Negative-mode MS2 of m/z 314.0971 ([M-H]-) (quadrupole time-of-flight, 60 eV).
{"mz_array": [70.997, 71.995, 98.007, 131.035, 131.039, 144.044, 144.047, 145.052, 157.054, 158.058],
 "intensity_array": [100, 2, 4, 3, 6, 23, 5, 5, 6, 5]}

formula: C16H17N3O2S
smiles: COc1cccc2[nH]cc(CCNC(=O)c3scnc3C)c12
